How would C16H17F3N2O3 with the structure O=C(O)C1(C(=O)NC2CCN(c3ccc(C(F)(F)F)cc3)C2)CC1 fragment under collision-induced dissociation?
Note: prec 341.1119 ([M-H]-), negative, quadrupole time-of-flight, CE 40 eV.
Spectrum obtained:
[83.0508, 411] <C5H7O->; [84.0466, 898] <C4H6NO->; [97.0671, 27]; [124.0770, 999] <C7H10NO->; [154.0461, 25] <C8H6F2N->; [160.0371, 63] <C7H5F3N->; [184.0370, 60] <C9H5F3N->; [297.1238, 62] <C15H16F3N2O->
